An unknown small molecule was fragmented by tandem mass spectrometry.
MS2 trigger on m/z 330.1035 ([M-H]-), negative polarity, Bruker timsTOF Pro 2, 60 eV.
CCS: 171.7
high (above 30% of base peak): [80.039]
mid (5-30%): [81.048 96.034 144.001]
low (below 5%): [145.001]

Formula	C15H17N5O2S
Smiles	Cc1[nH]ncc1S(=O)(=O)N(C)Cc1cnn(-c2ccccc2)c1
